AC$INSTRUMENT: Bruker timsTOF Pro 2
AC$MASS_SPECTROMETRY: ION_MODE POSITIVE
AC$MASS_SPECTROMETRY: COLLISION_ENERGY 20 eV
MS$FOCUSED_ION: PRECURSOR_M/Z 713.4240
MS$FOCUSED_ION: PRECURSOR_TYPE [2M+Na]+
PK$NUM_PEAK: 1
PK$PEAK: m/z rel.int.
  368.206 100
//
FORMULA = C18H27N5O2
FRAGMENTS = 368.206 C18H27N5NaO2+
